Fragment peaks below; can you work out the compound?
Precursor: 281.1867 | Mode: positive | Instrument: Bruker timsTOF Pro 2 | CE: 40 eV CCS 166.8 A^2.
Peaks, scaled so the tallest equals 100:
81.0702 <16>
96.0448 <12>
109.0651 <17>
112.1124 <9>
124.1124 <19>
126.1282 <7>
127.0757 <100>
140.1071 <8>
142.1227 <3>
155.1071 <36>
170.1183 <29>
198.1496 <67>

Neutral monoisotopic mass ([M+H]+): 281.1867 - 1.0073 = 280.1794 Da
Formula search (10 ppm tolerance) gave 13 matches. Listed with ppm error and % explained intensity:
C8H24N8OS +0.2 ppm, 19%
C15H24N2O3 +2.6 ppm, 100%
C13H21FN6 -6.2 ppm, 16%
C9H25N6O2P +6.3 ppm, 70%
C8H21FN8O2 +8.1 ppm, 50%
C15H24N2O3 (+2.6 ppm, RDBE 5) gives the best fit to the product ions.
Product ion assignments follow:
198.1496 C11H20NO2+, loss of C4H5NO
170.1183 C9H16NO2+, loss of C6H9NO
155.1071 C9H15O2+, loss of C6H10N2O
127.0757 C7H11O2+, loss of C8H14N2O
124.1124 C8H14N+, loss of C7H11NO3
112.1124 C7H14N+, loss of C8H11NO3
109.0651 C7H9O+, loss of C8H16N2O2
96.0448 C5H6NO+, loss of C10H19NO2
81.0702 C6H9+, loss of C9H16N2O3
Assign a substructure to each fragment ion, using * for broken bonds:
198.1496 *CN1CCC(C(=O)OCC)(C(C)C)C1
127.0757 *C(*)(C(=O)OCC)C(C)C
124.1124 *CN1CCC(*)(C(C)C)C1
112.1124 *N1CCC(*)(C(C)C)C1
Answer: C15H24N2O3, CCOC(=O)C1(C(C)C)CCN(Cc2ncc(C)o2)C1
